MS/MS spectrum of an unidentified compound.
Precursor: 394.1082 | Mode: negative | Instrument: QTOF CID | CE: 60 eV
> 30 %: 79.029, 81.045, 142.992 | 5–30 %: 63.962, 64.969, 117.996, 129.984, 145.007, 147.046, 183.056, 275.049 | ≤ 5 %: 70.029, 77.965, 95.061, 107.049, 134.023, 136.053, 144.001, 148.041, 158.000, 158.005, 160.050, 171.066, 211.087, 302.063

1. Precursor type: [M-H]-
2. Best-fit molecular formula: C17H21N3O6S
3. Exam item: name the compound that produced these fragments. 2-(4-{[2-(2,4-dimethoxyphenyl)pyrrolidin-1-yl]sulfonyl}-1H-pyrazol-1-yl)acetic acid
4. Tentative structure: COc1ccc(C2CCCN2S(=O)(=O)c2cnn(CC(=O)O)c2)c(OC)c1
